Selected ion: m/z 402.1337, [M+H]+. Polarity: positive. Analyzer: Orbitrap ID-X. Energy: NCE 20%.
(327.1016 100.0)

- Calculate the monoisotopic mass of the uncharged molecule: 401.1263
- Proposed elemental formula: C24H19NO5
- Formula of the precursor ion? C24H20NO5+
- Detected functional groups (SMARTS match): carboxylic acid; amide; benzene ring; furan
- Which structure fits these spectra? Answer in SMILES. O=C(O)CNC(=O)c1c(-c2ccccc2)oc2ccc(OCc3ccccc3)cc12
